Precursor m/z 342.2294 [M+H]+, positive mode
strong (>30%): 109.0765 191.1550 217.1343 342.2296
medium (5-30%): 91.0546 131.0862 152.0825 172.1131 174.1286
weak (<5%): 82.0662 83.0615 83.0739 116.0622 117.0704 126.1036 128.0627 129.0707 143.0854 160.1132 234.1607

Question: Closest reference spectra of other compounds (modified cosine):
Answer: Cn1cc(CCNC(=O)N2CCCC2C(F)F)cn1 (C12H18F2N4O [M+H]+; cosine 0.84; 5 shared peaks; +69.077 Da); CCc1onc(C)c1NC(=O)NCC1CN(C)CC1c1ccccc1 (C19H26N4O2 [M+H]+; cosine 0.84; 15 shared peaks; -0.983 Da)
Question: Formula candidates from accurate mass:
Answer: C19H27N5O (+1.7 ppm), C18H31NO5 (+5.6 ppm), C16H31N5OS (-8.2 ppm); 18 CHNOPSFCl formulas within 10 ppm
Question: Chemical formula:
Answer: C19H27N5O
Question: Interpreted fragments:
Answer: 217.1343 C13H17N2O+, 191.1550 C12H19N2+, 174.1286 C12H16N+, 172.1131 C12H14N+, 152.0825 C7H10N3O+, 131.0862 C10H11+, 109.0765 C6H9N2+, 91.0546 C7H7+
Question: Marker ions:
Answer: 91.0546 = benzyl/tropylium
Question: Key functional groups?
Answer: tertiary amine, urea, benzene ring, pyrrolidine, pyrazole
Question: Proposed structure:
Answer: CC(NC(=O)NCC1CN(C)CC1c1ccccc1)c1ccnn1C
Question: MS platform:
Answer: Bruker timsTOF Pro 2
Question: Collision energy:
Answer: 20/40/60 eV combined
Question: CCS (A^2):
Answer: 180.0
